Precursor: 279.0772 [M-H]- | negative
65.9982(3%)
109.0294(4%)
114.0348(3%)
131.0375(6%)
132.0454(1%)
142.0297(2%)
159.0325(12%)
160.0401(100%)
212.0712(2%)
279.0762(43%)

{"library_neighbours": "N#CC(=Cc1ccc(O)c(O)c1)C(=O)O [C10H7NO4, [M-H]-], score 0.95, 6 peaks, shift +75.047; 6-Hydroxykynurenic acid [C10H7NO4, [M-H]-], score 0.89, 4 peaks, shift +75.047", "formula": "C16H12N2O3", "fragments": "160.0401 C9H6NO2-, 159.0325 C9H5NO2-, 131.0375 C8H5NO-, 109.0294 C6H5O2-", "smiles": "C(C#N)(=Cc1ccc(O)c(O)c1)C(=O)Nc1ccccc1", "instrument": "Orbitrap ID-X, MSn scans merged into one pseudo-MS2", "collision_energy": "merged NCE 20/30/40/60"}
